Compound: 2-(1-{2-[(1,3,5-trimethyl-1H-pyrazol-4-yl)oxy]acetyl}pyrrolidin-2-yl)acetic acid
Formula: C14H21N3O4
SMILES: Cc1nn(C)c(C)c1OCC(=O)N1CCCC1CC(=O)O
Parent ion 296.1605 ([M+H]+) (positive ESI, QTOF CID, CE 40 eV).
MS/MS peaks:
     Mass     I (%) annotation
=============================
   70.065       100    C4H8N+
   98.060        36   C5H8NO+
  109.076        34   C6H9N2+
  114.055        83  C5H8NO2+
  125.071        71  C6H9N2O+
  127.087        43 C6H11N2O+
  128.071        38 C6H10NO2+
  139.087        67 C7H11N2O+
